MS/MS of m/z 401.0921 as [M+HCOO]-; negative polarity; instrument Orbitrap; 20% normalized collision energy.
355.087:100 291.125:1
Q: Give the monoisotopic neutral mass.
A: 356.0943
Q: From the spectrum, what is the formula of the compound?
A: C17H16N4O3S
Q: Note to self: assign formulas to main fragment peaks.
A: 355.087 C17H15N4O3S-
Q: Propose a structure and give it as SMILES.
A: CS(=O)(=O)Cc1ccc(C(=O)Nc2cccc(-c3ncn[nH]3)c2)cc1
